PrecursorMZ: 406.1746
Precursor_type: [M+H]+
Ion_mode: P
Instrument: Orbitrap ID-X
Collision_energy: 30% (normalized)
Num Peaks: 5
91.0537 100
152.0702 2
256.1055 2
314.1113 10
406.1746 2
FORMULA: C21H22F3N3O2
NEUTRAL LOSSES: C7H8 (toluene) to 314.1113
GROUPS: amide, benzene ring, pyridine, pyrrolidine, trifluoromethyl
SMILES: N1(C(=O)COCc2ccccc2)CCC2CN(c3ccc(C(F)(F)F)cn3)CC21
